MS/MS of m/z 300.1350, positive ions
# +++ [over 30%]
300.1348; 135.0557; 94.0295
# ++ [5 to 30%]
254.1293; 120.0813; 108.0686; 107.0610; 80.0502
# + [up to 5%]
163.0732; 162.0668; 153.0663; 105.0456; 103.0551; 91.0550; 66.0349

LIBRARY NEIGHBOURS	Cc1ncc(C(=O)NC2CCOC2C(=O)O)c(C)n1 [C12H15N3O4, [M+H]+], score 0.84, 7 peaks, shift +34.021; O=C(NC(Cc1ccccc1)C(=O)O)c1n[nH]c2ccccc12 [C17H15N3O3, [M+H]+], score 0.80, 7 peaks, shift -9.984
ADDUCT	[M+H]+
CANDIDATE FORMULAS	C16H17N3O3 (+2.4 ppm), C13H21N3O3S (-8.8 ppm), C9H22FN5OS2 (+9.2 ppm); 31 CHNOPSFCl formulas within 10 ppm
FORMULA	C16H17N3O3
DIAGNOSTIC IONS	120.0813 = phenylalanine immonium
SMILES	Cc1ncc(C(=O)NC(Cc2ccccc2)C(=O)O)c(C)n1
INSTRUMENT	Bruker timsTOF Pro 2
COLLISION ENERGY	stepped 20/40/60 eV
CCS	173.2
